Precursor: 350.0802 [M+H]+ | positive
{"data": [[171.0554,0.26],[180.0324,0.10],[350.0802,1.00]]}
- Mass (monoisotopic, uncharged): 349.0730
- Which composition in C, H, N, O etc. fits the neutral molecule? C18H12ClN5O
- Which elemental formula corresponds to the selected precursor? C18H13ClN5O+
- Candidate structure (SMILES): O=C(Nc1cccc2ncccc12)c1ncn(-c2ccc(Cl)cc2)n1
- MS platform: Orbitrap ID-X
- Collision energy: NCE 20%
